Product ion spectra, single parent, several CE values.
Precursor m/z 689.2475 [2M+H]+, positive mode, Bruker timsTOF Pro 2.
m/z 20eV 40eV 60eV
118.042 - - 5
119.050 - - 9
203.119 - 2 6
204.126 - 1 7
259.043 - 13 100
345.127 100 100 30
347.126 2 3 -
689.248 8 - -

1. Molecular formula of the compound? C18H20N2O3S
2. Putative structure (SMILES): NC1CCN(C(=O)c2cccc(CS(=O)(=O)c3ccccc3)c2)C1
